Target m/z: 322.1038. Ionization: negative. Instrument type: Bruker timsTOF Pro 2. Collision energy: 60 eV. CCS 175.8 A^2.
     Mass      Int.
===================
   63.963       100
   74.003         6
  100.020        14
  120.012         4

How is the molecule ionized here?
[M-H]-
Neutral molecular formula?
C15H18FN3O2S
What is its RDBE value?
8
Structure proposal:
N#Cc1ccc(CN2CCC(S(=O)(=O)NC3CC3)C2)c(F)c1
